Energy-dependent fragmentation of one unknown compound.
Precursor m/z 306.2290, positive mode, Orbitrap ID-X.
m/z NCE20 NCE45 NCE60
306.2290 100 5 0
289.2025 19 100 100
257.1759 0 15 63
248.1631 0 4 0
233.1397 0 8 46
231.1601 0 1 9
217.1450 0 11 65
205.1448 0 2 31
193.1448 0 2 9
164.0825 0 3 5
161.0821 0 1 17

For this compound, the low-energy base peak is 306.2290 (C16H28N5O+) and the high-energy base peak is 289.2025 (C16H25N4O+).
Adduct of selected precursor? [M+H]+. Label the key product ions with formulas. 289.2025 C16H25N4O+; 257.1759 C15H21N4+; 233.1397 C12H17N4O+; 217.1450 C12H17N4+; 205.1448 C11H17N4+; 161.0821 C8H9N4+. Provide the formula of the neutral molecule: C16H27N5O. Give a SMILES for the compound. COC1CC(CN)N(c2cc(N3CCC(C)CC3)ncn2)C1.
